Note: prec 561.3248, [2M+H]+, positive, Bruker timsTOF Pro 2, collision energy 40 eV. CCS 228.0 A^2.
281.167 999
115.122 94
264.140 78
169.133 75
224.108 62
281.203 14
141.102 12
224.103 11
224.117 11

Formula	C15H21FN2O2
Fragments	224.108 C12H15FNO2+; 169.133 C9H17N2O+; 115.122 C6H15N2+
Smiles	CC1CN(C(=O)CCOc2ccc(F)cc2)CC(C)N1
